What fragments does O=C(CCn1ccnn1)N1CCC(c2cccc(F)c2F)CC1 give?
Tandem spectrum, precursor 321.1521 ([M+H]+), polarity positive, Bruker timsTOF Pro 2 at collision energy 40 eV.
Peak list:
127.036 44 C7H5F2+
133.046 3
141.052 11 C8H7F2+
146.054 2
153.052 52 C9H7F2+
161.077 8
166.060 5 C10H8F2+
167.067 9 C10H9F2+
179.067 4 C11H9F2+
181.047 3 C10H7F2O+
181.083 100 C11H11F2+
196.094 8 C11H12F2N+
224.089 22 C12H12F2NO+
224.125 11 C13H16F2N+
252.120 65 C14H16F2NO+
Ion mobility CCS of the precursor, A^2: 172.1
